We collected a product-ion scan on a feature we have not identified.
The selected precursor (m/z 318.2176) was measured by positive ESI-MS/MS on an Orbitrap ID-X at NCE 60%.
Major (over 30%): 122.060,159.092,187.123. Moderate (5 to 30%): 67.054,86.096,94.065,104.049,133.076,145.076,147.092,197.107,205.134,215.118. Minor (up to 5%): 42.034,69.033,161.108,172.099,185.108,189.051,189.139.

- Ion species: [M+H]+
- Monoisotopic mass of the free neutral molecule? 317.2103
- Lost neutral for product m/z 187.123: C6H13NO2
- Molecular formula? C18H27N3O2
- Does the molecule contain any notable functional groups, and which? amide; alcohol; aniline nitrogen; pyridine; piperidine
- SMILES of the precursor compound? CC(O)c1cccc(N2CCC(C(=O)N3CCCCC3)CC2)n1
